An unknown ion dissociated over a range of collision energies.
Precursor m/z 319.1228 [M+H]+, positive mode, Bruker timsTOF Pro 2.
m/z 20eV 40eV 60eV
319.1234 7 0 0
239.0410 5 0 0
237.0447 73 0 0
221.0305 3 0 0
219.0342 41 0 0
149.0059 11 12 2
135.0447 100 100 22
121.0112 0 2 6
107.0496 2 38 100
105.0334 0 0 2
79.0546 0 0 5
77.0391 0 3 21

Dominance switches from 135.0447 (C8H7O2+) to 107.0496 (C7H7O+) across the collision energy range.
FRAGMENTS: 237.0447 C9H9N4O2S+; 219.0342 C9H7N4OS+; 149.0059 C8H5OS+; 135.0447 C8H7O2+; 107.0496 C7H7O+; 77.0391 C6H5+
FORMULA: C15H18N4O2S
SMILES: O=C(O)c1ccc(CSc2nnnn2C2CCCCC2)cc1
